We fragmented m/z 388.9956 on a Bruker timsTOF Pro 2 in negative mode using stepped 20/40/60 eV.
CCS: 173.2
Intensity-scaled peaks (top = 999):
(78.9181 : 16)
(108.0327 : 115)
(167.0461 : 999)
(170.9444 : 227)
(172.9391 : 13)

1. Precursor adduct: [M-H]-
2. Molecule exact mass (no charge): 390.0027
3. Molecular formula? C14H13BrF2N2O4
4. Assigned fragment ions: 170.9444 C6H4BrO-; 167.0461 C7H7N2O3-; 108.0327 C5H4N2O-
5. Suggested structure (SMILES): COC(=O)C1=C(C)NC(=O)NC1c1cc(Br)ccc1OC(F)F
